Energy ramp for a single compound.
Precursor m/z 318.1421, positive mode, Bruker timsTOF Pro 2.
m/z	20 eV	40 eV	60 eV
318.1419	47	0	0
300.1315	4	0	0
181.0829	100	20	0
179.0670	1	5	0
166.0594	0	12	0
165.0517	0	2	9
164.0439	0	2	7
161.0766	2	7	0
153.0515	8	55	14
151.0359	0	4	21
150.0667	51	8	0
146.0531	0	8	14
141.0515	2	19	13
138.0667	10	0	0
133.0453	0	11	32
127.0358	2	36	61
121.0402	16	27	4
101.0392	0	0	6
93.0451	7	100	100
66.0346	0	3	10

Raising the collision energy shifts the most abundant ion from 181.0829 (C11H11F2+) to 93.0451 (C5H5N2+).
adduct: [M+H]+
fragments: 181.0829 C11H11F2+, 166.0594 C10H8F2+, 153.0515 C9H7F2+, 151.0359 C9H5F2+, 150.0667 C7H8N3O+, 141.0515 C8H7F2+, 138.0667 C6H8N3O+, 133.0453 C9H6F+
formula: C17H17F2N3O
smiles: CC1C(c2ccc(F)c(F)c2)CCN1C(=O)c1nccnc1C
name: 2-[3-(3,4-difluorophenyl)-2-methylpyrrolidine-1-carbonyl]-3-methylpyrazine
